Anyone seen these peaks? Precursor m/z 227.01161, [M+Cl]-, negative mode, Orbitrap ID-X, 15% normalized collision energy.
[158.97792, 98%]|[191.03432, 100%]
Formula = C10H8O4
Neutral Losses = ClH (hydrogen chloride) to 191.03432
Name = 4-Methylesculetin
Smiles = Cc1cc(=O)oc2cc(O)c(O)cc12
